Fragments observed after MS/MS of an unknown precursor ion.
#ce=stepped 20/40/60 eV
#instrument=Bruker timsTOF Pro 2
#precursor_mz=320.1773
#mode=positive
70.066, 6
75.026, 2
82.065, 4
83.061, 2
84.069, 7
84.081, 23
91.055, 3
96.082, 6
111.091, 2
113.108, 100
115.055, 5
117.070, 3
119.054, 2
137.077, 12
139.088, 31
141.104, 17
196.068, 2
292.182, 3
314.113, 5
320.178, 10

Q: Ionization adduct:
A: [M+H]+
Q: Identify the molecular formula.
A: C17H22FN3O2
Q: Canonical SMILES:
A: C1(=O)CN(C(=O)NCCc2ccc(F)cc2C)CCN1C1CC1
